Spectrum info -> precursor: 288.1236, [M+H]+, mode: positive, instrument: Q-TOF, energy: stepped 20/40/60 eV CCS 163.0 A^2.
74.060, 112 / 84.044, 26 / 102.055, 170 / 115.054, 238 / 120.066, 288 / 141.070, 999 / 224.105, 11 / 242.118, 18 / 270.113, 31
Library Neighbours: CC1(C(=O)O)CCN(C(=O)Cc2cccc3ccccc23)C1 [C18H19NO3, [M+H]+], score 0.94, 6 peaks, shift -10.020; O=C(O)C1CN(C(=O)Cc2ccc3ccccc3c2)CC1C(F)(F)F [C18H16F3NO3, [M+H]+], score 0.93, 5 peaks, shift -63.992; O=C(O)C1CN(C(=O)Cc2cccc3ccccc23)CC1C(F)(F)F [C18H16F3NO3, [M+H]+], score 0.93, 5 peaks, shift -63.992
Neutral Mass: 287.1158
Candidate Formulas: C9H17N7O2S (-0.4 ppm), C16H17NO4 (+2.0 ppm), C14H19F2NOS (+2.7 ppm); 30 CHNOPSFCl formulas within 10 ppm
Formula: C16H17NO4
Fragments: 270.113 C16H16NO3+; 141.070 C11H9+; 120.066 C4H10NO3+; 102.055 C4H8NO2+; 74.060 C3H8NO+
Smiles: c1ccc2cccc(CC(=O)NC(C(=O)O)C(C)O)c2c1
